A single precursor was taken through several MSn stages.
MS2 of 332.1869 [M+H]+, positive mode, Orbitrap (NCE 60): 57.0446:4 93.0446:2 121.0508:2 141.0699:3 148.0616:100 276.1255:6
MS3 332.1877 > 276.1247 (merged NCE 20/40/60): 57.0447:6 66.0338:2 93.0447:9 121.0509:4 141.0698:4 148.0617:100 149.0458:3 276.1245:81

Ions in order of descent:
C20H22N5+ -(C4H8)-> C16H14N5+
Based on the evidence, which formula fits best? C20H21N5. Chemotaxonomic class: Naphthalenes. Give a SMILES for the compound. CC(C)(C)n1nc(Cc2cccc3ccccc23)c2c(N)ncnc21.
